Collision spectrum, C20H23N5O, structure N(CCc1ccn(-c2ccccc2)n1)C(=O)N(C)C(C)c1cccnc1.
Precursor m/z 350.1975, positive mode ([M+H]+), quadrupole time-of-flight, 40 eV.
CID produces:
171.092 100
106.065 72
214.098 34
108.081 12
137.108 6
80.050 6
188.119 5
78.034 4
144.081 3
77.039 3
Collision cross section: 181.2
